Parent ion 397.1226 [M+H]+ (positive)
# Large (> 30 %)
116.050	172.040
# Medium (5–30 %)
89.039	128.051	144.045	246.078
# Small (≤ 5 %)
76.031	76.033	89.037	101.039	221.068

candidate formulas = C29H16O2 (+0.7 ppm), C13H28Cl2FN2O4P (+1.4 ppm), C24H19F3S (-1.6 ppm), C19H14F2N6O2 (+1.8 ppm), C21H20N2O4S (+2.4 ppm); 180 CHNOPSFCl formulas within 10 ppm
formula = C21H20N2O4S
precursor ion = C21H21N2O4S+
fragments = 172.040 C10H6NO2+; 128.051 C9H6N+; 116.050 C8H6N+
rdbe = 13
smiles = c1(S(=O)(=O)C2CCCC2)cccc(NC(=O)c2cc3ccccc3[nH]c2=O)c1
instrument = Bruker timsTOF Pro 2
collision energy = 60 eV
ccs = 193.4
